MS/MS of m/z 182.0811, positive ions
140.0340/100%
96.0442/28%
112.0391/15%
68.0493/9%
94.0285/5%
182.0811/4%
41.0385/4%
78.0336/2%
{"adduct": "[M+H]+", "formula": "C9H11NO3", "precursor_ion": "C9H12NO3+", "fragments": "140.0340 C6H6NO3+; 112.0391 C5H6NO2+; 96.0442 C5H6NO+; 94.0285 C5H4NO+; 68.0493 C4H6N+", "neutral_losses": "C3H6 (propene) to 140.0340", "groups": "carboxylic acid; pyridine", "smiles": "O(c1cncc(C(=O)O)c1)C(C)C", "name": "5-Isopropoxynicotinic acid", "instrument": "Orbitrap ID-X, MSn scans merged into one pseudo-MS2", "collision_energy": "merged NCE 20/30/40/60"}
